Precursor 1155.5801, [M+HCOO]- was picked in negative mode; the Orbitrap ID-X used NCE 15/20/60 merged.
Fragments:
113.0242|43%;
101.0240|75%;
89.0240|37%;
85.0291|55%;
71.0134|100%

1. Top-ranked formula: C53H90O24
2. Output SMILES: CC(CCC(OC1OCC(O)C(O)C1O)C(C)(C)OC1OC(CO)C(O)C(O)C1O)C1CCC2(C)C3C(O)CC4C(C)(C)C(OC5OC(CO)C(OC6OC(CO)C(O)C(O)C6O)C(O)C5O)CC(O)C45CC35CCC12C
